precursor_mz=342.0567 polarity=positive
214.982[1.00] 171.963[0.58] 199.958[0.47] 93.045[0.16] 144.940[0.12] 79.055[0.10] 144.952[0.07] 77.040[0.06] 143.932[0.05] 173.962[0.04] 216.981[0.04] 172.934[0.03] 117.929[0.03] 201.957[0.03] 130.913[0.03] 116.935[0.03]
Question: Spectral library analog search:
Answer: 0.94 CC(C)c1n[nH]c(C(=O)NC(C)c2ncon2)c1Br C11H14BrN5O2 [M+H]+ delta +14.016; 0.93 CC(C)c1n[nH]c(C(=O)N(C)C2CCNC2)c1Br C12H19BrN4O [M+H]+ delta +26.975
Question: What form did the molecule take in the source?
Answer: [M+H]+
Question: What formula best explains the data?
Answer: C12H16BrN5O2
Question: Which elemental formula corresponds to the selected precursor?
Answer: C12H17BrN5O2+
Question: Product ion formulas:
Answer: 214.982 C7H8BrN2O+, 171.963 C5H5BrN2+, 144.940 C3H2BrN2+
Question: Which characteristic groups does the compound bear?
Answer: amide, pyrazole, aryl bromide
Question: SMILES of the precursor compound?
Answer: Cc1nc(CN(C)C(=O)c2[nH]nc(C(C)C)c2Br)no1
Question: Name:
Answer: 4-bromo-N-methyl-N-[(5-methyl-1,2,4-oxadiazol-3-yl)methyl]-3-(propan-2-yl)-1H-pyrazole-5-carboxamide
Question: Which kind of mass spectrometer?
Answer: Bruker timsTOF Pro 2
Question: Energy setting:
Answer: 60 eV
Question: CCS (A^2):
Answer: 168.2
